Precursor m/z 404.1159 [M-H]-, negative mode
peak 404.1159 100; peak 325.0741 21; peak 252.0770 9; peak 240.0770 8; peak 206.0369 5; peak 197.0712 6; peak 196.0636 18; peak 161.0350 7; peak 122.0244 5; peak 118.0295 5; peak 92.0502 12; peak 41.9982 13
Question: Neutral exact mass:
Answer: 405.1244
Question: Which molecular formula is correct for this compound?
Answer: C23H20ClN3O2
Question: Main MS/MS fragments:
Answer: 325.0741 C18H14ClN2O2-, 252.0770 C14H10N3O2-, 240.0770 C13H10N3O2-, 206.0369 C11H9ClNO-, 197.0712 C12H9N2O-, 161.0350 C8H5N2O2-, 92.0502 C6H6N-, 41.9982 CNO-
Question: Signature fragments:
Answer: 41.9982 = cyanate
Question: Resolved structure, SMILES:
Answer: O=C(NCC1(c2ccc(Cl)cc2)CC1)c1ccc(NC(=O)c2ccncc2)cc1
Question: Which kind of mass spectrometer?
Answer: Orbitrap ID-X
Question: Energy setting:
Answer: merged NCE 20/45/60
